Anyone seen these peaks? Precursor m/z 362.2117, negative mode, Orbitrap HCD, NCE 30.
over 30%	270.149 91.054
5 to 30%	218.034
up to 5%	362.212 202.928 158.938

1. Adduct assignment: [M-H]-
2. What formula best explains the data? C24H29NO2
3. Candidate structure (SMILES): CC1(C)CC(=O)C2=C(C1)NC1=C(C(=O)CC(C)(C)C1)C2Cc1ccccc1
